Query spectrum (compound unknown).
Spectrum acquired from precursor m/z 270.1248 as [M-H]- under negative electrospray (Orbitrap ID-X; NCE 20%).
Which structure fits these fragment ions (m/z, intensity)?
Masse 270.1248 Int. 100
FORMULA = C15H17N3O2
NAME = 3-[1-(4-methylbenzoyl)pyrrolidin-3-yl]-1H-pyrazol-5-ol
SMILES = Cc1ccc(C(=O)N2CCC(c3cc(O)[nH]n3)C2)cc1
